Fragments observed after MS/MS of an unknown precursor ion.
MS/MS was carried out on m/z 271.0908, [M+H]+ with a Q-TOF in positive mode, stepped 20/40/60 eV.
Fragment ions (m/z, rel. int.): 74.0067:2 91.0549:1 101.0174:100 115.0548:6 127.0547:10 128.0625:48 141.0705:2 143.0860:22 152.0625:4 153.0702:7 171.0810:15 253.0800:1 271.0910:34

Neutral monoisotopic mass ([M+H]+): 271.0908 - 1.0073 = 270.0835 Da
Elemental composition C15H14N2OS (+3.1 ppm, RDBE 10), picked from 29 formulas within 10 ppm.
Working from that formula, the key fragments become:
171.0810 C12H11O+, loss of C3H4N2S
143.0860 C11H11+, loss of C4H4N2OS
128.0625 C10H8+, loss of C5H7N2OS
127.0547 C10H7+, loss of C5H8N2OS
101.0174 C3H5N2S+, loss of C12H10O
With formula C15H14N2OS, the structure that explains the spectrum is O=C(Nc1nccs1)C1CC12CCc1ccccc12.
